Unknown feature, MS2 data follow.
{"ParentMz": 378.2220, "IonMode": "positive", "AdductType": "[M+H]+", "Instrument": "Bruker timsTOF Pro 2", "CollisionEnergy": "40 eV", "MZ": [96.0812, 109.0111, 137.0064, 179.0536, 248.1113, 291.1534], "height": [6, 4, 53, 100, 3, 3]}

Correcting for [M+H]+, the parent compound comes out at 378.2220 - 1.0073 = 377.2147 Da.
Formula: C20H31N3O2S, +2.7 ppm, RDBE 7 (one of 42 candidates at 10 ppm).
Given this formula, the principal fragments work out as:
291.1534 C16H23N2OS+, loss of C4H9NO
248.1113 C14H18NOS+, loss of C6H14N2O
179.0536 C10H11OS+, loss of C10H21N3O
137.0064 C7H5OS+, loss of C13H27N3O
109.0111 C6H5S+, loss of C14H27N3O2
96.0812 C6H10N+, loss of C14H22N2O2S
Assigned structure CCCNC(=O)CN1CCC(NC(=O)c2ccc(SC(C)C)cc2)CC1; molecular formula C20H31N3O2S.
Be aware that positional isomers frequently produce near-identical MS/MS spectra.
